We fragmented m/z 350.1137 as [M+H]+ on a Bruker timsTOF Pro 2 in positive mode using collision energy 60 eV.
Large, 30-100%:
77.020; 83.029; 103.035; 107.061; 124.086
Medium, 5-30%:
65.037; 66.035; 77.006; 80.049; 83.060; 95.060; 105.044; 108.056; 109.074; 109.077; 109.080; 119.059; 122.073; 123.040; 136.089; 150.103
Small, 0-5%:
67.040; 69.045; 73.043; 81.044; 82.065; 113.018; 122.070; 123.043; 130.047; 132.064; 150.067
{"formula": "C14H18F3N3O2S", "smiles": "Cn1cc(C2CS(=O)CCN2C(=O)CC2(C(F)(F)F)CC2)cn1"}
